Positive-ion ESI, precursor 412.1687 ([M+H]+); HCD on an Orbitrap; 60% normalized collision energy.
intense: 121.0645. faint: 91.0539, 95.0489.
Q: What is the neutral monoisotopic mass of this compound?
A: 411.1617
Q: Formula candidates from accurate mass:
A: C12H29ClF2N5O4P (+0.1 ppm), C22H25N3O3S (-0.6 ppm), C10H25F3N7O5P (+1.8 ppm), C14H24ClF6N5 (-2.5 ppm); 66 CHNOPSFCl formulas within 5 ppm
Q: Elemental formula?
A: C22H25N3O3S
Q: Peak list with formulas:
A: 121.0645 C8H9O+; 91.0539 C7H7+
Q: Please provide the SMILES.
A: COc1ccc(CN2C(=O)CSC2=NN=C(C)c2ccc(OC(C)C)cc2)cc1
Q: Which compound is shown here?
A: 3-(4-methoxybenzyl)-1,3-thiazolidine-2,4-dione 2-{[1-(4-isopropoxyphenyl)ethylidene]hydrazone}
